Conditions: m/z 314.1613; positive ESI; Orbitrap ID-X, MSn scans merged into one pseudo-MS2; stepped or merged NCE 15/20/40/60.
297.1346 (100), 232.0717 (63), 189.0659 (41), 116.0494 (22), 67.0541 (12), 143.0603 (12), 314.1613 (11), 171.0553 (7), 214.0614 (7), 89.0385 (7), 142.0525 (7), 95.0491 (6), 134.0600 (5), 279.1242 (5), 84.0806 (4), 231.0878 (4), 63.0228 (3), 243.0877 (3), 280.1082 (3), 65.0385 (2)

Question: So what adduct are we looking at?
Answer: [M+H]+
Question: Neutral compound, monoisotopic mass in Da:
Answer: 313.1539
Question: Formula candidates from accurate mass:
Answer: C8H21ClFN9O (-0.4 ppm), C16H19N5O2 (+0.5 ppm), C11H19F4N5O (+4.6 ppm), C15H23NO6 (+4.7 ppm); 13 CHNOPSFCl formulas within 5 ppm
Question: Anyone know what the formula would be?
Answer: C16H19N5O2
Question: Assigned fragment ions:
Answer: 297.1346 C16H17N4O2+; 279.1242 C16H15N4O+; 214.0614 C11H8N3O2+; 171.0553 C10H7N2O+; 143.0603 C9H7N2+; 142.0525 C9H6N2+; 95.0491 C6H7O+; 67.0541 C5H7+
Question: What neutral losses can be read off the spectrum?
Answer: H3N (ammonia) to 297.1346
Question: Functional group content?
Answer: amide, primary amine, benzene ring, pyrazole
Question: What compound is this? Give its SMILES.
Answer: NC(=O)c1cc(C(=O)NCC(N)C2CC2)nn1-c1ccccc1
